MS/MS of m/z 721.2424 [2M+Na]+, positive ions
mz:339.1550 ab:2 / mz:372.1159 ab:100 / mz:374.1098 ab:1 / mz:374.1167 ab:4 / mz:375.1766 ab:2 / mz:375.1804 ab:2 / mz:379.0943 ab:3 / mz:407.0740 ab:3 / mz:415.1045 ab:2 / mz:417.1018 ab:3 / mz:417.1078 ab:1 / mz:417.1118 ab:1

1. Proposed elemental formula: C17H20FN3O2S
2. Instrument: Bruker timsTOF Pro 2
3. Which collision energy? 20 eV
4. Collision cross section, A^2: 260.4
